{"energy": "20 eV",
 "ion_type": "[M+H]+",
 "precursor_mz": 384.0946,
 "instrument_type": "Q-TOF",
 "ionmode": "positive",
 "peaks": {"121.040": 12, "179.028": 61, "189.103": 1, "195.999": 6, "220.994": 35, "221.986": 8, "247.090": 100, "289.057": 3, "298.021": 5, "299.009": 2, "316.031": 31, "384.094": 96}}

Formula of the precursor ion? C20H19ClN3OS+. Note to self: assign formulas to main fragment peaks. 316.031 C15H11ClN3OS+, 220.994 C10H6ClN2S+, 121.040 C6H5N2O+. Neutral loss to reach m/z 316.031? C5H8. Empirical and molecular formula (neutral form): C20H18ClN3OS. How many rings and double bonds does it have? 13. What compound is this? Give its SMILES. O=C(c1cnc(-c2ccccc2Cl)s1)N(c1ccccn1)C1CCCC1. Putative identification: 2-(2-chlorophenyl)-N-cyclopentyl-N-(pyridin-2-yl)-1,3-thiazole-5-carboxamide.
